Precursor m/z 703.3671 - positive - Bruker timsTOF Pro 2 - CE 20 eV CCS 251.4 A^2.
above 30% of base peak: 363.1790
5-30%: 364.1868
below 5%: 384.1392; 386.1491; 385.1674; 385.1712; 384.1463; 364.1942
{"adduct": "[2M+Na]+", "formula": "C19H24N4O2", "precursor_ion": "C38H48N8NaO4+", "fragments": "363.1790 C19H24N4NaO2+"}
